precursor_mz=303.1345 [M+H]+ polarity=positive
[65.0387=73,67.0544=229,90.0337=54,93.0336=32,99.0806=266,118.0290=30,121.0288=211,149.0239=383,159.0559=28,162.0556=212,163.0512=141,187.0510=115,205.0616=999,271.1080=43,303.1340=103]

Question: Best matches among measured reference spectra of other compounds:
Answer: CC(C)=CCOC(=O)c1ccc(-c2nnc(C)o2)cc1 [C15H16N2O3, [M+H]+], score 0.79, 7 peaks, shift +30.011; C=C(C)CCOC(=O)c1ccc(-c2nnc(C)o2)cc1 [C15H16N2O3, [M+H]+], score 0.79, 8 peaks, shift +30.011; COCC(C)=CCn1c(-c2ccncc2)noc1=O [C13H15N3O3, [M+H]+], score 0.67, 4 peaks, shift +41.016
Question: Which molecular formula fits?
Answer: C16H18N2O4
Question: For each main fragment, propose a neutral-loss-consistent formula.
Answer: 205.0616 C10H9N2O3+; 163.0512 C8H7N2O2+; 121.0288 C7H5O2+; 99.0806 C6H11O+; 67.0544 C5H7+
Question: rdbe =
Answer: 9
Question: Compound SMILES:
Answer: COC1CCCC1OC(=O)c1cccc(-c2nnc(C)o2)c1
Question: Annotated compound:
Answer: 2-methoxycyclopentyl 3-(5-methyl-1,3,4-oxadiazol-2-yl)benzoate
Question: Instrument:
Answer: Bruker timsTOF Pro 2
Question: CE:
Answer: 20/40/60 eV combined
Question: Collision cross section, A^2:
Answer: 180.2
